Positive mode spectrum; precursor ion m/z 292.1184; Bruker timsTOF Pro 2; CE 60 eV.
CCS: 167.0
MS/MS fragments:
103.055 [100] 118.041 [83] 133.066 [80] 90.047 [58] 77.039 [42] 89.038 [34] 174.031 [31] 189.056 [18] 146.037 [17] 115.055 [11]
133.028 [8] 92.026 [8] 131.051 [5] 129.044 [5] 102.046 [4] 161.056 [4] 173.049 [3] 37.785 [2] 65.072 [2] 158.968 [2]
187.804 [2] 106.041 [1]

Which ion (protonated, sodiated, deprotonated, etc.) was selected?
[M+H]+
Precursor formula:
C15H18NO5+
Assign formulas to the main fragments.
189.056 C11H9O3+; 174.031 C10H6O3+; 146.037 C9H6O2+; 133.066 C9H9O+; 118.041 C8H6O+; 115.055 C9H7+; 103.055 C8H7+; 77.039 C6H5+
What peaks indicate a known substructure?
77.039 = phenyl
Which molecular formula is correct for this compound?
C15H17NO5
DBE:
8
Detected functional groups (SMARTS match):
ester, amide, methoxy, benzene ring, furan
Report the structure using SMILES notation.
COC(=O)C(C)NC(=O)c1oc2c(OC)cccc2c1C
